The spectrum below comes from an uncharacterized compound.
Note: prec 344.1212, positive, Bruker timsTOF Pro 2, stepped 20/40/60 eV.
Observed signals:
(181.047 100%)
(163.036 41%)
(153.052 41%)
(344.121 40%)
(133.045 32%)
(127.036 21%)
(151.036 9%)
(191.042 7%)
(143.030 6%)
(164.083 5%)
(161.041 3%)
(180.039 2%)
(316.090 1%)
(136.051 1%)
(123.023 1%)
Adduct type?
[M+H]+
Molecular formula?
C18H15F2N3O2
Structure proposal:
c1(-c2noc(C3CC3c3ccc(F)cc3F)n2)coc(C2CCC2)n1
